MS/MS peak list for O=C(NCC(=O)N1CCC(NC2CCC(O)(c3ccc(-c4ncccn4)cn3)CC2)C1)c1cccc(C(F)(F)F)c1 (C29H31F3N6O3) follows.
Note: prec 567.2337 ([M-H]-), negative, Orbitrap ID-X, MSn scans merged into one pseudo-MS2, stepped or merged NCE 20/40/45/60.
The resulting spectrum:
ProductMz	113.0354	124.0192	144.0254	164.0317	180.0263	184.0376	200.0324	228.0272	410.1694
Rel. Int.	5.8	7.7	19.3	16.9	5.3	21.5	3.4	100.0	3.8
ann	C4H5N2O2-	-	-	C9H4F2N-	C9H4F2NO-	C9H5F3N-	C9H5F3NO-	-	C20H23F3N3O3-
